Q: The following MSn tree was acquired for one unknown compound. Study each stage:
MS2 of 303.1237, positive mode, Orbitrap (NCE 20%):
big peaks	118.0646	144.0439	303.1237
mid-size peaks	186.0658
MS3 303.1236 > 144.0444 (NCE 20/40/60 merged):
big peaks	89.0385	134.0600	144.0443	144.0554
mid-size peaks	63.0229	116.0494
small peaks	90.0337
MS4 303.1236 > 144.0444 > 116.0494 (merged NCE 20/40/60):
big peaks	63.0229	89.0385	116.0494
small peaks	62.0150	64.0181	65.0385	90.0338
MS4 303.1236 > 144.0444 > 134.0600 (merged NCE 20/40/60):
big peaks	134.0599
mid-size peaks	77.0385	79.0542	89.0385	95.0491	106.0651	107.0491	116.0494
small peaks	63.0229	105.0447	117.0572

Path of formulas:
C18H15N4O+ -(C9H9N3)-> C9H6NO+ -(CO)-> C8H6N+
ADDUCT	[M+H]+
FORMULA	C18H14N4O
SMILES	c1ccccc1-c1[nH]ncc1NC(=O)c1ccc2[nH]ccc2c1
